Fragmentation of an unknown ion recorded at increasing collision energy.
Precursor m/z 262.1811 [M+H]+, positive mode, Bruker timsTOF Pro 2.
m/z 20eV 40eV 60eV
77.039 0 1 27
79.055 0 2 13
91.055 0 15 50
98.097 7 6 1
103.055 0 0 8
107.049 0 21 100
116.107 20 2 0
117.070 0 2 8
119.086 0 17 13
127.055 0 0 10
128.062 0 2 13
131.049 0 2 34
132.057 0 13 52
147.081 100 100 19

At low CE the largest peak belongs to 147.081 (C10H11O+); by high CE, 107.049 (C7H7O+) is largest.
For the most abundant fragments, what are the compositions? 147.081 C10H11O+; 132.057 C9H8O+; 131.049 C9H7O+; 128.062 C10H8+; 119.086 C9H11+; 116.107 C6H14NO+; 107.049 C7H7O+; 91.055 C7H7+. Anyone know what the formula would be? C16H23NO2. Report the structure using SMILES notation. C1CCc2ccc(O)cc2C1NC1CCCCC1O. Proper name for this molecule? 8-{[(1R,2R)-2-hydroxycyclohexyl]amino}-5,6,7,8-tetrahydronaphthalen-2-ol.
